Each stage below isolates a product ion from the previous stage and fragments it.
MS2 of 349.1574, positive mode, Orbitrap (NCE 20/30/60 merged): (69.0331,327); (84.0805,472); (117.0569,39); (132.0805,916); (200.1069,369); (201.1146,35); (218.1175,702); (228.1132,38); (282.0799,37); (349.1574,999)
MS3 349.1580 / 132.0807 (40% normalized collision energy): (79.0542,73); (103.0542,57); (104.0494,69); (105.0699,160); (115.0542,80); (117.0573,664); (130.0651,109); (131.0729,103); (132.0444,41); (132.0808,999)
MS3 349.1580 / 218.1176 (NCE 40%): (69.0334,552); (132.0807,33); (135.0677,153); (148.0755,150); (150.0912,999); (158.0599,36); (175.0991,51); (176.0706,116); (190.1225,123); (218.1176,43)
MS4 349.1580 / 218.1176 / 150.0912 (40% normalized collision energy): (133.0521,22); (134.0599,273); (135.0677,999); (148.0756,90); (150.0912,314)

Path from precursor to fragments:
C18H25N2O3S+, minus C9H15NO3S gives C9H10N+
{"adduct": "[M+H]+", "formula": "C18H24N2O3S", "smiles": "C1CCCCN1S(=O)(=O)c1cc2c(cc1C)CCN2C(=O)C1CC1", "name": "1-CYCLOPROPANECARBONYL-5-METHYL-6-(PIPERIDINE-1-SULFONYL)-2,3-DIHYDRO-1H-INDOLE"}
